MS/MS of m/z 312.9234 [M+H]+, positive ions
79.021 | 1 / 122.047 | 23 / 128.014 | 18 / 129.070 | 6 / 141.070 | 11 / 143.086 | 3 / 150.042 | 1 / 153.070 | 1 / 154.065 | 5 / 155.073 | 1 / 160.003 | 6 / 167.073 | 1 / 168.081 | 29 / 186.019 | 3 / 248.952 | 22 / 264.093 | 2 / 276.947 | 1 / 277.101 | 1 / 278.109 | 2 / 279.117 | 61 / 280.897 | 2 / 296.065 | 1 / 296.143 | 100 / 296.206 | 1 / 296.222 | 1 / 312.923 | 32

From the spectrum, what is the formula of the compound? C7H6ClIN2O2. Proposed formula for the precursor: C7H7ClIN2O2+. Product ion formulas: 248.952 C6H6IN2O+, 128.014 C5H5ClN2+, 122.047 C6H6N2O+. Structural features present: ester, methoxy, pyridine, aryl chloride. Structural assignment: Nc1cc(C(=O)OC)c(I)c(Cl)n1. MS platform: Orbitrap ID-X. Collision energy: NCE 30%.
